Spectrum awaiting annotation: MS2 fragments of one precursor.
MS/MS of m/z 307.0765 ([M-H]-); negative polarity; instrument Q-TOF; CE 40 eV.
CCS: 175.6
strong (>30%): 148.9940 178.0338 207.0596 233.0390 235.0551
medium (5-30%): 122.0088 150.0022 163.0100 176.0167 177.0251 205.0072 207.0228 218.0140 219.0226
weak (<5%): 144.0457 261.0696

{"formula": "C14H16N2O4S", "smiles": "CC(C(=O)O)N(C)C(=O)c1ccc2c(c1)NC(=O)CCS2"}
